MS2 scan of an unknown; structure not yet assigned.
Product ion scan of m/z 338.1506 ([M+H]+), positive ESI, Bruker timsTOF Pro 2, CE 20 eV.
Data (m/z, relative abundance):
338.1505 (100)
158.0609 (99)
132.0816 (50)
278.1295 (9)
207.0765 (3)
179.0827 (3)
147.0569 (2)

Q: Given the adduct [M+H]+, what is the neutral mass? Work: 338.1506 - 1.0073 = 337.1433 Da.
49 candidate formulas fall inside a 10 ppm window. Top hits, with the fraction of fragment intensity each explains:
C12H19N9OS 0.0 ppm, 100%
C16H20FN3O4 -1.4 ppm, 100%
C19H19N3O3 +2.0 ppm, 100%
C9H17F2N9O3 +3.2 ppm, 100%
Candidate C19H19N3O3 preferred (+2.0 ppm, RDBE 12); candidates such as C12H19N9OS achieve the same coverage only with more heteroatom kinds.
Annotated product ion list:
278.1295 C17H16N3O+, loss of C2H4O2
207.0765 C10H11N2O3+, loss of C9H9N
179.0827 C9H11N2O2+, loss of C10H9NO
158.0609 C10H8NO+, loss of C9H12N2O2
132.0816 C9H10N+, loss of C10H10N2O3
Product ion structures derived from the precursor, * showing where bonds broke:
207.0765 *C(=O)Nc1ccc(NC(=O)COC)cc1
179.0827 *Nc1ccc(NC(=O)COC)cc1
158.0609 *C(=O)c1cccc2c1ccn2C
132.0816 *c1cccc2c1ccn2C
With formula C19H19N3O3, the structure that explains the spectrum is COCC(=O)Nc1ccc(NC(=O)c2cccc3c2ccn3C)cc1.
